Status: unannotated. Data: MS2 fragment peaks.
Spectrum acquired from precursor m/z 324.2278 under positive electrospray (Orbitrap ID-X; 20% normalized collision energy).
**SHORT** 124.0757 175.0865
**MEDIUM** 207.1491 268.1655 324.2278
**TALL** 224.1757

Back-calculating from [M+H]+, 324.2278 - 1.0073 yields a neutral mass of 323.2205 Da.
8 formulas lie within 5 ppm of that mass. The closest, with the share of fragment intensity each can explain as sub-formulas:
C15H31F2N3S -0.5 ppm, 12%
C17H29N3O3 -1.1 ppm, 99%
C11H30N7O2P +2.1 ppm, 86%
C10H26FN9O2 +3.6 ppm, 86%
We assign C17H29N3O3, which fits the MS/MS peaks best (-1.1 ppm; RDBE = 5).
Reading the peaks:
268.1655 C13H22N3O3+, loss of butene (C4H8)
224.1757 C12H22N3O+, loss of a Boc group, as isobutene + CO2 (C5H8O2)
207.1491 C12H19N2O+, loss of C5H11NO2
Bond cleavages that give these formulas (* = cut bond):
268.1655 *OC(=O)NC1CCN(Cc2ncoc2C(C)C)CC1
224.1757 *NC1CCN(Cc2ncoc2C(C)C)CC1
207.1491 *C1CCN(Cc2ncoc2C(C)C)CC1
The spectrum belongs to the C17H29N3O3 compound CC(C)c1ocnc1CN1CCC(NC(=O)OC(C)(C)C)CC1.
